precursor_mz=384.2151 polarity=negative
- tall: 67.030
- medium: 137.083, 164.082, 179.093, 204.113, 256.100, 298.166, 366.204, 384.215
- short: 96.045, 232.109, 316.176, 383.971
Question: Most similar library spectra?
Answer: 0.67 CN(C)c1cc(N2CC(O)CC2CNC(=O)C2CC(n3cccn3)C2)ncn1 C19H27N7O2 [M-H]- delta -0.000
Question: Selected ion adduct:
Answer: [M-H]-
Question: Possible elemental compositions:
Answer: C19H27N7O2 (-0.6 ppm), C24H29F2NO (+1.7 ppm), C16H36FN3O2S2 (-2.4 ppm), C24H32FNS (-4.1 ppm); 24 CHNOPSFCl formulas within 5 ppm
Question: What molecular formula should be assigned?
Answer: C19H27N7O2
Question: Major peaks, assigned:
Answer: 366.204 C19H24N7O-, 298.166 C16H20N5O-, 204.113 C11H14N3O-, 179.093 C8H11N4O-, 164.082 C8H10N3O-, 137.083 C6H9N4-, 96.045 C5H6NO-, 67.030 C3H3N2-
Question: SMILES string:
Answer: CN(C)c1cc(N2CC(O)CC2CNC(=O)C2CC(n3ccnc3)C2)ncn1
Question: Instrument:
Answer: Orbitrap ID-X
Question: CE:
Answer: NCE 30%
